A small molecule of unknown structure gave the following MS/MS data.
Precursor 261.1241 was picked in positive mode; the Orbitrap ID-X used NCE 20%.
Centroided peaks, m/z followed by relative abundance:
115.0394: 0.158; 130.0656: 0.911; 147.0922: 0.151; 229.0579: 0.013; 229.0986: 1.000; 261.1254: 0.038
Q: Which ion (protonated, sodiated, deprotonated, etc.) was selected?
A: [M+H]+
Q: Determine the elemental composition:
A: C14H16N2O3
Q: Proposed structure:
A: COC(=O)CCC(=O)N1CCC(c2ccccc2)=N1
